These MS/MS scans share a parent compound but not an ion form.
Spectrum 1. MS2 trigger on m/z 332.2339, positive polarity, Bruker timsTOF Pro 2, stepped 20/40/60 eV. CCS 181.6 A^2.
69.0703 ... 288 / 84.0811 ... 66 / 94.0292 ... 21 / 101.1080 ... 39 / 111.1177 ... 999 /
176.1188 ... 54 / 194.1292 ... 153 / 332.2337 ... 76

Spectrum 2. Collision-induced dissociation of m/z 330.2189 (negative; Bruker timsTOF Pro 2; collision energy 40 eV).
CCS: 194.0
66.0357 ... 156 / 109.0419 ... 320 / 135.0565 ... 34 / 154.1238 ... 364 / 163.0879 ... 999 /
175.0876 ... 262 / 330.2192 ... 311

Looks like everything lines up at 331.2266 from 332.2339 as [M+H]+, 331.2262 from 330.2189 as [M-H]- neutral.
1. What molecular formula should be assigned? C19H29N3O2
2. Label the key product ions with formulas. from the [M-H]- precursor, 175.0876 C10H11N2O-; 163.0879 C9H11N2O-; 154.1238 C9H16NO-; 109.0419 C5H5N2O-; 66.0357 C4H4N-
3. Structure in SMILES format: CC(C)(C(=O)N1CCC(NC(=O)c2ccc[nH]2)CC1)C1CCCC1
4. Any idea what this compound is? N-[1-(2-cyclopentyl-2-methylpropanoyl)piperidin-4-yl]-1H-pyrrole-2-carboxamide
